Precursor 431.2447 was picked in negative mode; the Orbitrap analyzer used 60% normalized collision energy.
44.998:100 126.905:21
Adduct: [M+HCOO]-
Formula: C24H34O4
Class: Lipids and lipid-like molecules > Steroids and steroid derivatives > Steroid lactones
Np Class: Terpenoids > Steroids > Bufadienolides
Name: bufalin
Smiles: CC12CCC(O)CC1CCC1C2CCC2(C)C(c3ccc(=O)oc3)CCC12O
Main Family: Bufonidae
